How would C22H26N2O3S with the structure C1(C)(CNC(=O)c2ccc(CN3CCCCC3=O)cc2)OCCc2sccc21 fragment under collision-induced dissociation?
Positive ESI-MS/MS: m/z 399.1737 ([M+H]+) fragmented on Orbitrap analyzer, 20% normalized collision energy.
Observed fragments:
111.026:24%;149.042:21%;166.069:32%;167.053:8%;216.102:100%;233.129:36%;234.113:2%;381.163:3%;399.174:32%
